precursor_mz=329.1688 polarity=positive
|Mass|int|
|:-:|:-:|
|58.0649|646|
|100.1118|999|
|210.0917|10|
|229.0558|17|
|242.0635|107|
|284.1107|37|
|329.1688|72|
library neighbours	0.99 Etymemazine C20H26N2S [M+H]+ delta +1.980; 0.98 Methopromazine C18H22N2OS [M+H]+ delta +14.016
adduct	[M+H]+
candidate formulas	C14H27F2O4P (+0.1 ppm), C15H27ClF2O3 (-0.5 ppm), C19H24N2OS (+1.8 ppm); 19 CHNOPSFCl formulas within 5 ppm
formula	C19H24N2OS
class	Organoheterocyclic compounds > Benzothiazines > Phenothiazines
name	Levomepromazine
smiles	COc1ccc2c(c1)N(CC(C)CN(C)C)c1ccccc1S2
instrument	Orbitrap ID-X
collision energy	NCE 30
